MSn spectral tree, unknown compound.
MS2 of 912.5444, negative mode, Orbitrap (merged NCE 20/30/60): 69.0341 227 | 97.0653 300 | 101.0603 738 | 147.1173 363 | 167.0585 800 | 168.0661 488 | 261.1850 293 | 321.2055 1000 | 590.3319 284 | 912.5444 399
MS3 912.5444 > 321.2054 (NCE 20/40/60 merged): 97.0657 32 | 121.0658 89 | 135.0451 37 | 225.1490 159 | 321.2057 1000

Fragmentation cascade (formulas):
C51H78NO13- -(C32H49NO9)-> C19H29O4-
1. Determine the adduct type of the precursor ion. [M-H]-
2. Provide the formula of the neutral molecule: C51H79NO13
3. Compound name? Seco Rapamycin
4. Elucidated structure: C(O)(C(C)=CC(C)C(=O)C=CC(C)CC1CCC(O)C(OC)C1)C(OC)C(=O)C(C)CC(C)C=CC=CC=C(C)C(CC1CCC(C)C(O)(C(=O)C(=O)N2CCCCC2C(=O)O)O1)OC
